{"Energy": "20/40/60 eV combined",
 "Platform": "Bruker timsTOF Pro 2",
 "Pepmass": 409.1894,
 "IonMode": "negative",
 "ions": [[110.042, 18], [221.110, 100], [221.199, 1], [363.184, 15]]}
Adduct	[M+HCOO]-
Formula	C18H25FN4O3
Precursor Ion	C19H26FN4O5-
Smiles	N1(C(=O)NCC(=O)N(C)CC)CCC(C(=O)Nc2ccc(F)cc2)CC1
